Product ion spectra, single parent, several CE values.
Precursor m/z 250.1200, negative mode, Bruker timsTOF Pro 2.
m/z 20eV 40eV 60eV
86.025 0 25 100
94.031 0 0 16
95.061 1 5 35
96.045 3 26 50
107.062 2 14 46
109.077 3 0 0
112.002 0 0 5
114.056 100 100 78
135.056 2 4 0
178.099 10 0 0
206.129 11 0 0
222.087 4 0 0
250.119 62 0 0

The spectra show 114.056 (C5H8NO2-) as the strongest signal at low energy, with 86.025 (C3H4NO2-) taking its place at high energy.
adduct	[M-H]-
fragments	206.129 C11H16N3O-, 114.056 C5H8NO2-, 107.062 C6H7N2-, 96.045 C5H6NO-, 95.061 C5H7N2-, 94.031 C5H4NO-, 86.025 C3H4NO2-
formula	C12H17N3O3
smiles	C(=O)(O)C1(NC(=O)Cn2nc(C)cc2C)CCC1
